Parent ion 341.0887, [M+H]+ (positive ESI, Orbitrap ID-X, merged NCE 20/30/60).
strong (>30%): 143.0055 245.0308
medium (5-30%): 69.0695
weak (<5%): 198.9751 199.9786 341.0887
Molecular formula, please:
C16H18ClFN2OS
Annotate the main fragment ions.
245.0308 C10H11ClFN2S+; 143.0055 C7H5ClF+; 69.0695 C5H9+
RDBE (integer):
8
Which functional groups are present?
amide; thioether; benzene ring; aryl fluoride; aryl chloride
Identify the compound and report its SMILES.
O=C(C1CCCC1)N1CCN=C1SCc1c(F)cccc1Cl
